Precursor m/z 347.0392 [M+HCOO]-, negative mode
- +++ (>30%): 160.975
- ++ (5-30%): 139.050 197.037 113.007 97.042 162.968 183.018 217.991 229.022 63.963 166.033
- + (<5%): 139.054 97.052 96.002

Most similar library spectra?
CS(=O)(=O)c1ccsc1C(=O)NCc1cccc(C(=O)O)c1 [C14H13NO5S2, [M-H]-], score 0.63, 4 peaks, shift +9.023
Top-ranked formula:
C11H14N2O4S2
PRECURSOR_FORMULA:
C12H15N2O6S2-
In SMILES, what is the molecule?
CC1C(=O)NCCN1C(=O)c1cc(S(C)(=O)=O)cs1
Instrument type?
Bruker timsTOF Pro 2
Which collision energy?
40 eV
Collision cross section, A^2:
174.6
